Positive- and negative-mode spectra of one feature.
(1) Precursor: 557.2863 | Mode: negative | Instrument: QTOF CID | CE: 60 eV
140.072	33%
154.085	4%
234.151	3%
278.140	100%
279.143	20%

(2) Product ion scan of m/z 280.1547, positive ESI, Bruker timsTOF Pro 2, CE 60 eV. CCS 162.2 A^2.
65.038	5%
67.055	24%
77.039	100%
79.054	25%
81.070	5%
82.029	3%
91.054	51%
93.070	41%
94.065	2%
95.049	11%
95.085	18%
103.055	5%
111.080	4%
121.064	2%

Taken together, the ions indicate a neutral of 279.1468 from 557.2863 as [2M-H]-, 279.1474 from 280.1547 as [M+H]+.
- Molecular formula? C15H21NO4
- Annotate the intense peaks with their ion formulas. from the [M+H]+ precursor, 93.070 C7H9+; 91.054 C7H7+; 79.054 C6H7+; 77.039 C6H5+; 67.055 C5H7+
- Connectivity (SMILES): O=C(NC1CC2CC2(C(=O)O)C1)C1CC2CCC(C1)O2
